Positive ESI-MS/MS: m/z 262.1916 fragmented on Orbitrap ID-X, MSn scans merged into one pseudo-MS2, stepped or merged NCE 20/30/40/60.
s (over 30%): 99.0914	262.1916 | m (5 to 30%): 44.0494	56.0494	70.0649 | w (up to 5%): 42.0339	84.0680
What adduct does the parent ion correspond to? [M+H]+
So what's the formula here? C15H23N3O
From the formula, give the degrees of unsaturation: 6
Molecular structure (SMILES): Cc1cc(C)c(NC(=O)CN2CCNCC2)c(C)c1
